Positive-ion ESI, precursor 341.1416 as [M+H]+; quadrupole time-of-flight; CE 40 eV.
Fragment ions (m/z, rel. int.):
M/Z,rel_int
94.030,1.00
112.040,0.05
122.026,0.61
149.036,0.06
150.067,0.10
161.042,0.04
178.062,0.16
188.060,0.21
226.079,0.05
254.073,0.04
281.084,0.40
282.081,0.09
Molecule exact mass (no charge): 340.1336. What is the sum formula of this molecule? C18H17FN4O2. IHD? 12. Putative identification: N-[1-(2-fluorophenyl)-1H-pyrazol-4-yl]-6-(propan-2-yloxy)pyridine-2-carboxamide. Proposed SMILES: CC(C)Oc1cccc(C(=O)Nc2cnn(-c3ccccc3F)c2)n1.
